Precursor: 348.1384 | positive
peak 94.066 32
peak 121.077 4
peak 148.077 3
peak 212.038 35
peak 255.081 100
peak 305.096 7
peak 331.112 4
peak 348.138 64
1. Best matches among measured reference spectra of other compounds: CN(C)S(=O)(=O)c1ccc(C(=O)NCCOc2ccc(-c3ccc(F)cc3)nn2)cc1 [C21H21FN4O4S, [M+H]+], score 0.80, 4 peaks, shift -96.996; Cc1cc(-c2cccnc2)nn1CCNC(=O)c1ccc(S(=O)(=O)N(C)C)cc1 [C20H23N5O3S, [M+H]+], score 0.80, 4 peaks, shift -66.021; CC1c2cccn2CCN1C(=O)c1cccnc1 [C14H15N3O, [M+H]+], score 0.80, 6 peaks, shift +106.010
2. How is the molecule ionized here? [M+H]+
3. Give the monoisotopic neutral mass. 347.1304
4. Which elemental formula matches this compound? C17H21N3O3S
5. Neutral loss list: H3N (ammonia) to 331.112
6. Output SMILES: CC1c2cccn2CCN1C(=O)c1ccc(S(=O)(=O)N(C)C)cc1
7. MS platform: Bruker timsTOF Pro 2
8. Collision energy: 20 eV
9. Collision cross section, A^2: 187.7
